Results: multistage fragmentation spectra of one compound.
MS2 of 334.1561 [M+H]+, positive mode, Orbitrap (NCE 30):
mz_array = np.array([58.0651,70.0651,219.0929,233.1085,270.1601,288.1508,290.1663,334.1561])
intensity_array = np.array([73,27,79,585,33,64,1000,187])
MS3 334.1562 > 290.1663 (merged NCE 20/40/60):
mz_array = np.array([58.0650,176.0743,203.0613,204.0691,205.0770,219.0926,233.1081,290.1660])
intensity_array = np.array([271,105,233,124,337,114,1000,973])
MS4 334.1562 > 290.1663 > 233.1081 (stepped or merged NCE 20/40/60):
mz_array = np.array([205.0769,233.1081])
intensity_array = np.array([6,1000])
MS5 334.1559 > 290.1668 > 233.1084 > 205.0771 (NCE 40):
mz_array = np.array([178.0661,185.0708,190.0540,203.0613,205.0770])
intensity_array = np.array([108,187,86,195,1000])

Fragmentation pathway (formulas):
C17H21FN3O3+ -(CO2)-> C16H21FN3O+ -(C3H7N)-> C13H14FN2O+ -(C2H4)-> C11H10FN2O+
1. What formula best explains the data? C17H20FN3O3
2. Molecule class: Quinoline carboxylic acids
3. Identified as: Pefloxacin
4. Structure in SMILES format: CCn1cc(C(=O)O)c(=O)c2cc(F)c(N3CCN(C)CC3)cc21
